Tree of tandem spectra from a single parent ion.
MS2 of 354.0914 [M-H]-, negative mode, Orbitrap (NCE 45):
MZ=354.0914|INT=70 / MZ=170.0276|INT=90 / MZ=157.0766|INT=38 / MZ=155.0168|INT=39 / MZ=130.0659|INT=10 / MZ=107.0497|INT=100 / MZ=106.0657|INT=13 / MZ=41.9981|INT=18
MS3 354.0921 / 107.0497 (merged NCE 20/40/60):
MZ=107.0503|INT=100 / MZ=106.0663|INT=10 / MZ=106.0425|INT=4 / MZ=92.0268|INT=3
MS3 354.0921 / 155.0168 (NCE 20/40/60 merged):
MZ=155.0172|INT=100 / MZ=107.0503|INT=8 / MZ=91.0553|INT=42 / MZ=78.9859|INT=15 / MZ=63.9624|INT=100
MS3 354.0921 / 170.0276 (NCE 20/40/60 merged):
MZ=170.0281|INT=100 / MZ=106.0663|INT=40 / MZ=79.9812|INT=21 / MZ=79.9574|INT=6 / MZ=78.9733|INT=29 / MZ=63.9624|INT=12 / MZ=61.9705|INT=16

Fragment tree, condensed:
C18H16N3O3S-, minus C11H9N3O gives C7H7O2S-
C18H16N3O3S-, minus C11H8N2O gives C7H8NO2S-
{"formula": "C18H17N3O3S", "smiles": "Cc1ccc(S(=O)(=O)NC(=O)c2ccn(Cc3ccccc3)n2)cc1"}
